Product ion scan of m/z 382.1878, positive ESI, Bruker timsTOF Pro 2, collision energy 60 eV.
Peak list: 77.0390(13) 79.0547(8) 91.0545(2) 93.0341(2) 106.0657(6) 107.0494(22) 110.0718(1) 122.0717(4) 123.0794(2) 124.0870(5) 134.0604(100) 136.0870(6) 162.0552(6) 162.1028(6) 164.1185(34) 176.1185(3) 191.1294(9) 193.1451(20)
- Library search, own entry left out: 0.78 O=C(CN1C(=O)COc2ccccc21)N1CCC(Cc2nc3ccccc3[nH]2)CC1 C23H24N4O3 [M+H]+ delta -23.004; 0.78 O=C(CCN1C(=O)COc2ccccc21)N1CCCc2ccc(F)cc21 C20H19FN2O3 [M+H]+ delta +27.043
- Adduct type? [M+H]+
- Give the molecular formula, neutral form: C20H23N5O3
- Elucidated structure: O=C(CN1C(=O)COc2ccccc21)N1CCCC(c2n[nH]c(C3CC3)n2)C1
